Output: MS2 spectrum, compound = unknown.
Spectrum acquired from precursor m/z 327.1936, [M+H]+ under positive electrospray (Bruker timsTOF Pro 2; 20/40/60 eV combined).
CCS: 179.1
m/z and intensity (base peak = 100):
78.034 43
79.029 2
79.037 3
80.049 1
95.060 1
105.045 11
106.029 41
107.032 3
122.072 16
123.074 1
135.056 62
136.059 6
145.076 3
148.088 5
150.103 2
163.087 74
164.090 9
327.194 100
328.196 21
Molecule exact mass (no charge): 326.1855
State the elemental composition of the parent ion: C17H23N6O+
For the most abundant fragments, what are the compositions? 163.087 C9H11N2O+, 135.056 C7H7N2O+, 78.034 C5H4N+
What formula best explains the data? C17H22N6O
rdbe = 10
Anyone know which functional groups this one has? amide; tertiary amine; aniline nitrogen; pyridine; piperazine; pyrimidine
Which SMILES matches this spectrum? O=C(NCCCN1CCN(c2ncccn2)CC1)c1ccccn1
